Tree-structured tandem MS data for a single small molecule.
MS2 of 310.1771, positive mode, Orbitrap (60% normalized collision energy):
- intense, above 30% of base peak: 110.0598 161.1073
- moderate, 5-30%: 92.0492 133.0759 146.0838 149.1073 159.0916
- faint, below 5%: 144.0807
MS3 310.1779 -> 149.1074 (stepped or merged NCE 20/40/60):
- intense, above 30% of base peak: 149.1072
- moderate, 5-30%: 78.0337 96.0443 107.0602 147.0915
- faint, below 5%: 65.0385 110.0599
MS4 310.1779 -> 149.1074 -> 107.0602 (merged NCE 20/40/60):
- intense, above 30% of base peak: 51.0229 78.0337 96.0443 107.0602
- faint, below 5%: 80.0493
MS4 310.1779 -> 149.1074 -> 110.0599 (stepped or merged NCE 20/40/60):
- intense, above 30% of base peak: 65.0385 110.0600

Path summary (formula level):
C16H20N7+ -(C7H7N5)-> C9H13N2+ -(C3H6)-> C6H7N2+
Which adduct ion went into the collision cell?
[M+H]+
MolecularFormula:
C16H19N7
Which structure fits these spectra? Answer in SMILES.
Cn1cnc2c(NCc3cccnc3N3CCCC3)ncnc21
